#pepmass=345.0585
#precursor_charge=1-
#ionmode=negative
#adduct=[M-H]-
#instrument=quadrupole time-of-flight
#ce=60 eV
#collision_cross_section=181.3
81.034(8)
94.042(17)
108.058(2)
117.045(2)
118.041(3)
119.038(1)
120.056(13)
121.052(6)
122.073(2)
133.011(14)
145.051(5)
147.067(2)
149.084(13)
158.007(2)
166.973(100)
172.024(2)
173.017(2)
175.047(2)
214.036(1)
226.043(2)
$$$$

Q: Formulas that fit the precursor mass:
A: C16H15ClN4OS (+0.8 ppm), C15H13F3O6 (-1.9 ppm), C11H17F3N2O3S2 (+7.2 ppm), C12H21Cl2FN2O2S (-7.8 ppm), C12H18Cl2F6 (-9.2 ppm); 122 CHNOPSFCl formulas within 10 ppm
Q: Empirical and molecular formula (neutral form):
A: C16H15ClN4OS
Q: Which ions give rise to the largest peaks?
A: 166.973 C8H4ClS-; 149.084 C7H9N4-; 145.051 C7H5N4-; 133.011 C8H5S-; 121.052 C5H5N4-; 120.056 C6H6N3-; 94.042 C4H4N3-; 81.034 C5H5O-
Q: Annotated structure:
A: O=C(c1sc2ccccc2c1Cl)N1CCCC(c2nnc[nH]2)C1
Q: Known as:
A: 1-(3-chloro-1-benzothiophene-2-carbonyl)-3-(4H-1,2,4-triazol-3-yl)piperidine
